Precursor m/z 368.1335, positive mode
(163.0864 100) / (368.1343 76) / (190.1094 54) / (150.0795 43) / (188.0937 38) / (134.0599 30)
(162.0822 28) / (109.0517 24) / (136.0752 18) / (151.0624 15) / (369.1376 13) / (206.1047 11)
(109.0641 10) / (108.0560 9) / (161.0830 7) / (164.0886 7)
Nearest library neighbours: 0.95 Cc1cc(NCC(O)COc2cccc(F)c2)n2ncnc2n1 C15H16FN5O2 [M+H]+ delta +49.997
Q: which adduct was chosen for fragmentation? [M+H]+
Formula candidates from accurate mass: C11H22FN7O2S2 (+0.5 ppm), C19H18FN5S (-1.3 ppm), C16H16F3N5O2 (+1.7 ppm); 90 CHNOPSFCl formulas within 10 ppm
Which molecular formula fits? C16H16F3N5O2
Identity: 1-({5-methyl-[1,2,4]triazolo[1,5-a]pyrimidin-7-yl}amino)-3-[3-(trifluoromethyl)phenoxy]propan-2-ol
Tentative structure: Cc1cc(NCC(O)COc2cccc(C(F)(F)F)c2)n2ncnc2n1
Instrument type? Bruker timsTOF Pro 2
CE: 40 eV
Collision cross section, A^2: 176.4
